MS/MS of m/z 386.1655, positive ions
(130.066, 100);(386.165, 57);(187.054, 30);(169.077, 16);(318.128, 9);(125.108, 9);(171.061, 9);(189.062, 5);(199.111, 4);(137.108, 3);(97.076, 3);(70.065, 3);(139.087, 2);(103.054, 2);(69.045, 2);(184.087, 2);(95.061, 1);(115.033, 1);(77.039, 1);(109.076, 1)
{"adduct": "[M+H]+", "candidate_formulas": "C16H21F6N3O (-1.7 ppm), C10H25FN9O2PS (+2.3 ppm), C19H23N5O2S (+2.5 ppm), C15H29ClFN3O3S (-5.2 ppm), C15H27Cl2F2N5 (-7.6 ppm); 88 CHNOPSFCl formulas within 10 ppm", "formula": "C19H23N5O2S", "groups": "aniline nitrogen; sulfonamide; benzene ring; imidazole; pyrazole", "smiles": "CCn1nc(C)c(S(=O)(=O)N2CC(n3ccnc3)Cc3ccccc32)c1C", "instrument": "Bruker timsTOF Pro 2", "collision_energy": "20/40/60 eV combined", "ccs": "186.6"}
